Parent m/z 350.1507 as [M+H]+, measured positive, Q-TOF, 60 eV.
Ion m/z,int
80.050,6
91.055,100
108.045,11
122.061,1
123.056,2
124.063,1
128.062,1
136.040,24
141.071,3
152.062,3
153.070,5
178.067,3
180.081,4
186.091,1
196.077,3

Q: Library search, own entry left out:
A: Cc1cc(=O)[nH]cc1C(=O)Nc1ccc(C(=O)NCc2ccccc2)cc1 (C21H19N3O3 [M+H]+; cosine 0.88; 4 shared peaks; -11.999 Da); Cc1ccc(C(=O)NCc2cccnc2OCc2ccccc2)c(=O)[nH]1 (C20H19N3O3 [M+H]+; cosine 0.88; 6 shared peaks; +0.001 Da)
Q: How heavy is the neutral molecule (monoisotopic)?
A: 349.1426
Q: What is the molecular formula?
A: C20H19N3O3
Q: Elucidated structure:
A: c1(OCc2ccccc2)cc(CNC(=O)c2ccc(C)[nH]c2=O)ccn1
